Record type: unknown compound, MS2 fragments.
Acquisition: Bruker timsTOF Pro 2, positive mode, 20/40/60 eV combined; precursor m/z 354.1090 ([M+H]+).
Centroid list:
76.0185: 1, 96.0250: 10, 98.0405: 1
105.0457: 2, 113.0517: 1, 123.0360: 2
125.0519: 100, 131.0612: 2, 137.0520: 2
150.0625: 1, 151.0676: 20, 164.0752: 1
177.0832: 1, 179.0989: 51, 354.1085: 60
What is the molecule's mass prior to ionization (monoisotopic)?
353.1010
Proposed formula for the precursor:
C16H18F2N3O2S+
Formula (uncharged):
C16H17F2N3O2S
List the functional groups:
sulfonamide, benzene ring, pyridine, piperidine, aryl fluoride
Structure, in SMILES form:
O=S(=O)(NC1CCN(c2ncccc2F)CC1)c1ccc(F)cc1
Which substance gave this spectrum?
4-fluoro-N-[1-(3-fluoropyridin-2-yl)piperidin-4-yl]benzene-1-sulfonamide
